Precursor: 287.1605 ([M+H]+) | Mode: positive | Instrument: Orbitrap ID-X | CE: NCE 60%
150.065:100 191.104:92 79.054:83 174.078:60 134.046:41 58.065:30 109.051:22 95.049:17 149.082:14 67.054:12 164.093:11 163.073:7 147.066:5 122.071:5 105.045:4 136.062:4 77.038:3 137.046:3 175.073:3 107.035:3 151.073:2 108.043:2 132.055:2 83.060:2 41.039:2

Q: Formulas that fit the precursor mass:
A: C10H23FN2O6 (-2.8 ppm), C14H18N6O (-3.4 ppm), C16H21F3O (-4.3 ppm); 10 CHNOPSFCl formulas within 5 ppm
Q: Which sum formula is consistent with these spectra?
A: C14H18N6O
Q: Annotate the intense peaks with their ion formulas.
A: 191.104 C8H11N6+; 174.078 C8H8N5+; 150.065 C5H6N6+; 134.046 C5H4N5+; 95.049 C6H7O+; 79.054 C6H7+; 67.054 C5H7+; 58.065 C3H8N+
Q: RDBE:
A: 9
Q: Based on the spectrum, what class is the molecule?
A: Nucleoside and nucleotide analogues / Cyclopentyl nucleosides
Q: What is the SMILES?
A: Nc1nc(NC2CC2)c2ncn(C3C=CC(CO)C3)c2n1
Q: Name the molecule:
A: abacavir
